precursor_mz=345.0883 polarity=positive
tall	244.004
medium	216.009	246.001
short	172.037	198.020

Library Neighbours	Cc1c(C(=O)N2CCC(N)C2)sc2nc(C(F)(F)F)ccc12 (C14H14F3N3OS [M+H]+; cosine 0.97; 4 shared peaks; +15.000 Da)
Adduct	[M+H]+
Candidate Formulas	C15H15F3N2O2S (+1.1 ppm), C9H20N4O6S2 (-4.1 ppm), C10H11ClF2N10 (-4.2 ppm), C11H22FN2O3PS2 (+4.9 ppm), C13H23ClFO3PS (+9.3 ppm); 109 CHNOPSFCl formulas within 10 ppm
Formula	C15H15F3N2O2S
Fragments	244.004 C10H5F3NOS+; 216.009 C9H5F3NS+
Name	N-[(1-hydroxycyclobutyl)methyl]-3-methyl-6-(trifluoromethyl)thieno[2,3-b]pyridine-2-carboxamide
Smiles	C1(O)(CNC(=O)c2sc3nc(C(F)(F)F)ccc3c2C)CCC1
Instrument	Bruker timsTOF Pro 2
Collision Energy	40 eV
Ccs	179.1
